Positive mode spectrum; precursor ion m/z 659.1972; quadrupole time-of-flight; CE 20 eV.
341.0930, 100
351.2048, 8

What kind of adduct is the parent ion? [2M+Na]+
Exact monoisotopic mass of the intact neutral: 318.1038
Neutral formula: C16H18N2O3S
Give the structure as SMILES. Cc1cnc(C(C)(C)NC(=O)c2ccc3c(c2)OCCO3)s1
